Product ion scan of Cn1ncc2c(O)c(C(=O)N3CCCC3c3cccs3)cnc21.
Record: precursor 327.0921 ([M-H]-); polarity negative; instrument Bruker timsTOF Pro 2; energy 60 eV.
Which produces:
82.997 5.0 C4H3S-
91.031 4.8
116.050 4.9
118.044 5.6
119.026 24.2 C6H3N2O-
124.023 5.3 C6H6NS-
132.058 5.2
133.028 35.8
146.035 24.8 C7H4N3O-
147.044 100.0
148.053 10.6 C7H6N3O-
152.048 7.3
160.013 3.2
174.068 6.2
191.055 8.4
203.058 2.7 C9H7N4O2-
215.048 4.7
243.091 2.9
265.022 3.4
Collision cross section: 177.6
